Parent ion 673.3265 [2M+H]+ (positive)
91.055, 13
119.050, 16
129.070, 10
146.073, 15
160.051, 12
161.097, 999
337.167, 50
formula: C19H20N4O2
precursor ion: C38H41N8O4+
fragments: 337.167 C19H21N4O2+; 161.097 C11H13O+
smiles: c1(C)ccn2ncc(C(=O)NC(c3ccc(OC)cc3)C3CC3)c2n1
name: N-[cyclopropyl(4-methoxyphenyl)methyl]-5-methylpyrazolo[1,5-a]pyrimidine-3-carboxamide
instrument: Bruker timsTOF Pro 2
collision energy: stepped 20/40/60 eV
ccs: 251.6
